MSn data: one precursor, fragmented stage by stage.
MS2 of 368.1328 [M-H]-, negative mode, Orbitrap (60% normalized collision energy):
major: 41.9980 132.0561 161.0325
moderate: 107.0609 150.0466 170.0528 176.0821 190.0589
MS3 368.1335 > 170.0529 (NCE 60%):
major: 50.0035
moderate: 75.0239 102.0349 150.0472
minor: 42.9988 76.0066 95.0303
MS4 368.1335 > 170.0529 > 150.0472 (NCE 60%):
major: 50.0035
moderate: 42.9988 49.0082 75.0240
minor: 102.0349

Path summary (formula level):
C16H17F3N5O2- -(C9H11FN2O2)-> C7H6F2N3- -(FH)-> C7H5FN3-
{"formula": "C16H18F3N5O2", "smiles": "C1(C)Cc2c(C(=O)N3CCc4[nH]nc(C(F)(F)F)c4C3)n[nH]c2C(C)O1"}
